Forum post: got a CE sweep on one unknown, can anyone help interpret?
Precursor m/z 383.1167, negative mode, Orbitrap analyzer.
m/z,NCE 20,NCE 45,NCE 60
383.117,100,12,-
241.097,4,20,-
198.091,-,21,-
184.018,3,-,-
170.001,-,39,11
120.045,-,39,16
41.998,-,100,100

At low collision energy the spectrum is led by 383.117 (C21H20ClN2O3-); at high energy, 41.998 (CNO-) takes over.
ADDUCT	[M-H]-
FORMULA	C21H21ClN2O3
SMILES	COc1cc(Cl)ccc1C(=O)N1CC2CC(NC(=O)c3ccccc3)C1C2
